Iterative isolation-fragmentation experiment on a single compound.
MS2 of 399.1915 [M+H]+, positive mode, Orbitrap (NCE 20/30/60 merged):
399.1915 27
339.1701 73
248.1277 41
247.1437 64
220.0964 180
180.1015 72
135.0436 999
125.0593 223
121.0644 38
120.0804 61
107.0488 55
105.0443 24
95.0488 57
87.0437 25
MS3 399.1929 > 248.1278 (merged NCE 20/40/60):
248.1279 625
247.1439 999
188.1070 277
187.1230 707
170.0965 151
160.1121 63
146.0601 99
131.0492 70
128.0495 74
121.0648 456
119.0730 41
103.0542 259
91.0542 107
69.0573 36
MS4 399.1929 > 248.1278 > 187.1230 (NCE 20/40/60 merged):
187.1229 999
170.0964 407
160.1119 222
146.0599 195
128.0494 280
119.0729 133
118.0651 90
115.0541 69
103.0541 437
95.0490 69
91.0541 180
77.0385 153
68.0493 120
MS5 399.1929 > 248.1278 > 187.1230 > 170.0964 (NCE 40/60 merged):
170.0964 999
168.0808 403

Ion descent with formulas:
C22H27N2O5+ -(C8H9NO2)-> C14H18NO3+
Formula	C22H26N2O5
Smiles	COC(=O)C(Cc1ccccc1)NC(=O)CCCNC(=O)c1cccc(OC)c1
